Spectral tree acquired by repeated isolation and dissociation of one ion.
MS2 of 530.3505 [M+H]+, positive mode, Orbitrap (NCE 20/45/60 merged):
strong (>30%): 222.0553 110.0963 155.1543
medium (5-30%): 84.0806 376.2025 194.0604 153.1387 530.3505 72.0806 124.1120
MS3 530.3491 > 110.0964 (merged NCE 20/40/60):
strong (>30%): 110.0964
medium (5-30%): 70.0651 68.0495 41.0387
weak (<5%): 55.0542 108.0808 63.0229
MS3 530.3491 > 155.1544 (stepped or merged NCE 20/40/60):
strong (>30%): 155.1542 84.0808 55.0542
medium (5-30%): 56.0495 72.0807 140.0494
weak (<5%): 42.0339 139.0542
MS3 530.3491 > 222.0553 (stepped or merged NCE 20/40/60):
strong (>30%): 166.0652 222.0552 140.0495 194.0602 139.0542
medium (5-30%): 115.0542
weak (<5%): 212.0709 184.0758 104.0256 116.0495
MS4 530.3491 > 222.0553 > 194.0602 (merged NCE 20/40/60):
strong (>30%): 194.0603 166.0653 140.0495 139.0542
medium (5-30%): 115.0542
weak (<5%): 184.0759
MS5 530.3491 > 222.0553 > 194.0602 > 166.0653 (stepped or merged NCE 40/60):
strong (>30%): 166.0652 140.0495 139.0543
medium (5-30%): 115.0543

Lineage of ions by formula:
C32H44N5O2+ -(C25H32N4O2)-> C7H12N+
C32H44N5O2+ -(C23H25N3O2)-> C9H19N2+
C32H44N5O2+ -(C18H36N4)-> C14H8NO2+ -(CO)-> C13H8NO+ -(CO)-> C12H8N+
FORMULA: C32H43N5O2
SMILES: O=C(c1ccc(C(=O)N2CCC(N3CCCC3)CC2)c(Nc2ccccc2)c1)N1CCC(N2CCCC2)CC1
